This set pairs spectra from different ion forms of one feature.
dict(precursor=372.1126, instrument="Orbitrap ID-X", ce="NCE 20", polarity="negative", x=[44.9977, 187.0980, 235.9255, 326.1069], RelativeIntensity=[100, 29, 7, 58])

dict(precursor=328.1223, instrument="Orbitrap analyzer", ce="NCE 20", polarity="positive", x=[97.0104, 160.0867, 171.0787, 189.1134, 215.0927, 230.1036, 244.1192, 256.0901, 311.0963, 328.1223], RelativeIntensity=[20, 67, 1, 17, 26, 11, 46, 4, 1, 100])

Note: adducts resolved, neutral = 327.1144 from 372.1126 as [M+HCOO]-; 327.1150 from 328.1223 as [M+H]+.
Give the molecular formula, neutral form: C16H17N5OS. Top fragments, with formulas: from the [M+HCOO]- precursor, 326.1069 C16H16N5OS-; 187.0980 C10H11N4-. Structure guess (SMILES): Cc1cc2ncc3c(n2n1)CCN(C(=O)NCc1cccs1)C3.
